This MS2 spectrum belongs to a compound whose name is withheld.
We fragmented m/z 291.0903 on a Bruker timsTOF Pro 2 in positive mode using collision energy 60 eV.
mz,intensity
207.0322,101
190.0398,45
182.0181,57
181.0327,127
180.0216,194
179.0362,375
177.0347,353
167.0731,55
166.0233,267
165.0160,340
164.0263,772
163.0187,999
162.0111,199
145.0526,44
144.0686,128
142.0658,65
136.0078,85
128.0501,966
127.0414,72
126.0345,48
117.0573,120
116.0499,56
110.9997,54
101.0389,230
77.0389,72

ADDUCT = [M+H]+
FORMULA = C15H15ClN2O2
SMILES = O=C(NC1CCCC1O)c1ccnc2cc(Cl)ccc12
